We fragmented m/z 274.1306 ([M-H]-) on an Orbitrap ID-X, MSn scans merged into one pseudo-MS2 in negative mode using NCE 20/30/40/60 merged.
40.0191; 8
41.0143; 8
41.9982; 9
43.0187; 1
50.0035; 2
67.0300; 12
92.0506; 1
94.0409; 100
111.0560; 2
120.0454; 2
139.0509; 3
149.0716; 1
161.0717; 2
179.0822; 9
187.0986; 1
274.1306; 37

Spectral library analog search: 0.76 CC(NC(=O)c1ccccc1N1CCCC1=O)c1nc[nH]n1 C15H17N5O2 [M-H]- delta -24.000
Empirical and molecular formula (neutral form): C13H17N5O2
Connectivity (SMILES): Cc1noc(C2CC(O)C(CNc3cnccn3)C2)n1
State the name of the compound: (1R,2R,4S)-4-(3-methyl-1,2,4-oxadiazol-5-yl)-2-{[(pyrazin-2-yl)amino]methyl}cyclopentan-1-ol
